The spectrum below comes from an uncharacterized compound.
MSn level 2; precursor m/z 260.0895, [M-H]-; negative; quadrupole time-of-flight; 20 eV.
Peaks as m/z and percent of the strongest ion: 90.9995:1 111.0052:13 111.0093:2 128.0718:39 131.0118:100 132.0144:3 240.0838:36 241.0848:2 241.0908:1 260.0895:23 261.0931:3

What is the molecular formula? C12H14F3NO2. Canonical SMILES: CCC(C)(CO)NC(=O)c1cc(F)c(F)cc1F.
